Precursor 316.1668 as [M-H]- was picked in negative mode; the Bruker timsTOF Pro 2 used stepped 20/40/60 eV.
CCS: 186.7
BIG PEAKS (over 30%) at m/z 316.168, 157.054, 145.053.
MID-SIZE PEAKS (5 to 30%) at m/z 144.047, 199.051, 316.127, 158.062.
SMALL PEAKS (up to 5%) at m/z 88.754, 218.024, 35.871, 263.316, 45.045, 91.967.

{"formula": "C17H23N3O3", "smiles": "COc1cccc2[nH]cc(CCNC(=O)N3CCC(CO)C3)c12"}
